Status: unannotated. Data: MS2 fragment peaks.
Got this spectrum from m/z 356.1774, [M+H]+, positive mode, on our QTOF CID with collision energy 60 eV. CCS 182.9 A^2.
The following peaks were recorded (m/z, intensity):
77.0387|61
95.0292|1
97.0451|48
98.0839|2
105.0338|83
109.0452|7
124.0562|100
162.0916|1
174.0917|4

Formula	C20H22FN3O2
Smiles	NC(=O)C(c1ccc(F)cc1)N1CCCN(C(=O)c2ccccc2)CC1
